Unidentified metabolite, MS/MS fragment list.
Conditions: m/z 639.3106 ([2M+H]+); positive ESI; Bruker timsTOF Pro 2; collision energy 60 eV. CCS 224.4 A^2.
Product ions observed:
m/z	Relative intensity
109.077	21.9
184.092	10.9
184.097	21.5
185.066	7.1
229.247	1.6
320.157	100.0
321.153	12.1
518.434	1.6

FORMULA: C14H20F3N3O2
SMILES: Cc1c(CC(=O)N2CCCC(O)(C(F)(F)F)CC2)cnn1C
